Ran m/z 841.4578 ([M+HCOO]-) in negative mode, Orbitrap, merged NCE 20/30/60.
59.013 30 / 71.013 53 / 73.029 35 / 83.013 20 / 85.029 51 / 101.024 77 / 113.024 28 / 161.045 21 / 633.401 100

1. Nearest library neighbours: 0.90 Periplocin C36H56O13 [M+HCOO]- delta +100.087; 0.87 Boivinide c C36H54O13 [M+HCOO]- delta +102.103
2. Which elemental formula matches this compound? C42H68O14
3. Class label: Lipids and lipid-like molecules > Prenol lipids
4. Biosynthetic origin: Terpenoids / Triterpenoids / Oleanane triterpenoids
5. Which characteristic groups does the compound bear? ester; alcohol; glycoside
6. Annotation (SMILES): CC1(C)CCC2(C(=O)OC3OC(CO)C(O)C(O)C3O)C(O)CC3(C)C(=CCC4C5(C)CCC(OC6OC(CO)C(O)C(O)C6O)C(C)(C)C5CCC43C)C2C1
7. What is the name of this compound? Eclalbasaponin I
8. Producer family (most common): Asteraceae
